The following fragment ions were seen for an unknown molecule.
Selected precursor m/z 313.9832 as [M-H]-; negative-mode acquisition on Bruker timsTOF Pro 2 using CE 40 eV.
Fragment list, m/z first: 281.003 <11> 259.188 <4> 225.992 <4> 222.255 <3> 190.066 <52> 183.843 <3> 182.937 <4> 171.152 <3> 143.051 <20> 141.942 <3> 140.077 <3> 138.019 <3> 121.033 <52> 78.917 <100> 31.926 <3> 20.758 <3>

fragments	121.033 C7H4FN-
formula	C12H11BrFNO3
rdbe	7
smiles	O=C(O)C1CC1C(=O)NCc1ccc(Br)c(F)c1
